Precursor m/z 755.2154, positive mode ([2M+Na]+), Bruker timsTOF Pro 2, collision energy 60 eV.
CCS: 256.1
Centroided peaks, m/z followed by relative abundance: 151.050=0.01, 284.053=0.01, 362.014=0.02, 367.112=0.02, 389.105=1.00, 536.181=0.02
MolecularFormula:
C19H15FN4O3
Translate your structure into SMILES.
NC(=O)c1ncoc1C1C2CC1N(C(=O)c1cnc3ccc(F)cc3c1)C2
Compound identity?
5-[2-(6-fluoroquinoline-3-carbonyl)-2-azabicyclo[2.1.1]hexan-5-yl]-1,3-oxazole-4-carboxamide
